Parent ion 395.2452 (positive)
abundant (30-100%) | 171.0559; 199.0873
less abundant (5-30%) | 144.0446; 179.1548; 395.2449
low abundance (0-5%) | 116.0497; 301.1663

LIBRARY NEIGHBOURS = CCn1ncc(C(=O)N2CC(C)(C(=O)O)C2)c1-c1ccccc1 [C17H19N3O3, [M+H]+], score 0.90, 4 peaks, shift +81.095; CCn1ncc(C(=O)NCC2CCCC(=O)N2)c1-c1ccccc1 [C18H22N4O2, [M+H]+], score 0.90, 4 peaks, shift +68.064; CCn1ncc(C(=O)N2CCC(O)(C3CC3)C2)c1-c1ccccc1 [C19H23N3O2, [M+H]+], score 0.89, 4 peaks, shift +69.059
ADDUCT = [M+H]+
FORMULA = C23H30N4O2
PRECURSOR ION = C23H31N4O2+
SMILES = CCn1ncc(C(=O)N2CCN(C(C)=O)C3(CCCCC3)C2)c1-c1ccccc1
NAME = 1-[4-(1-ethyl-5-phenyl-1H-pyrazole-4-carbonyl)-1,4-diazaspiro[5.5]undecan-1-yl]ethan-1-one
INSTRUMENT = Bruker timsTOF Pro 2
COLLISION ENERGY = 20/40/60 eV combined
CCS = 195.9
